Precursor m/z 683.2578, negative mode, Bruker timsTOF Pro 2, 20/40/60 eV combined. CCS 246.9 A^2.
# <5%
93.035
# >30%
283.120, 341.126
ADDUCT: [2M-H]-
FORMULA: C17H18N4O4
SMILES: O=C(O)COc1ccc(C(=O)Nc2cncnc2N2CCCC2)cc1
